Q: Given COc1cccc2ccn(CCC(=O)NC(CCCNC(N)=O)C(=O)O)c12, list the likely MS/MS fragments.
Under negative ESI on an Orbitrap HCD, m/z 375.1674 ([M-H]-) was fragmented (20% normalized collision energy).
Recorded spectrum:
131.081	10	C5H11N2O2-
146.060	20
174.087	18	C6H12N3O3-
185.092	79	C8H13N2O3-
228.097	16	C9H14N3O4-
332.159	100	C17H22N3O4-
375.164	22	C18H23N4O5-
